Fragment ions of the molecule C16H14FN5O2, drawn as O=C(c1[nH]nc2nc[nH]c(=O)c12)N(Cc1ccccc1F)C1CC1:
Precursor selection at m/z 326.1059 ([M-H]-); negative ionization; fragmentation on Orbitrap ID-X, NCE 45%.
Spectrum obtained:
Major (>30%): 105.0089; 133.0037; 135.0306
Moderate (5-30%): 89.9980; 134.0228; 250.0488; 251.0568; 265.0597; 306.0990
Minor (<5%): 69.0201; 326.1051
